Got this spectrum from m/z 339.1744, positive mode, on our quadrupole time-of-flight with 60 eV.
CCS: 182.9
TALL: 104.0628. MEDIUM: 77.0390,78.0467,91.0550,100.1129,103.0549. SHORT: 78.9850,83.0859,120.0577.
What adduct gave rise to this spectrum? [M+H]+. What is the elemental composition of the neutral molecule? C17H26N2O3S. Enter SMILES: CC1CCCN(C(=O)CNC(CS(C)(=O)=O)c2ccccc2)C1.
